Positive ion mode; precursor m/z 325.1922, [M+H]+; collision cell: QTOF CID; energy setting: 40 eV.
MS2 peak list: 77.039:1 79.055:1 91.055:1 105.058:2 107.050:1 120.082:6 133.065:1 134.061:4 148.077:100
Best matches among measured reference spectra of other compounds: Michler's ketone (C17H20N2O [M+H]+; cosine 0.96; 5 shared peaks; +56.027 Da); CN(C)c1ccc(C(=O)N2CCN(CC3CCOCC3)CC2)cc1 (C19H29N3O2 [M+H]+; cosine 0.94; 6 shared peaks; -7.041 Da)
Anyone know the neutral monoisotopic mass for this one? 324.1838
Which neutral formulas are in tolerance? C20H24N2O2 (+3.5 ppm), C17H28ClF3 (+5.4 ppm), C12H28N4O4S (+5.5 ppm), C13H29FN4S2 (+9.7 ppm); 26 CHNOPSFCl formulas within 10 ppm
Candidate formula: C20H24N2O2
Count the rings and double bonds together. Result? 10
Functional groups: amide; aniline nitrogen; benzene ring; piperidine
Propose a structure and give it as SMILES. c1cc(C(=O)N2CCC(Oc3ccccc3)CC2)ccc1N(C)C
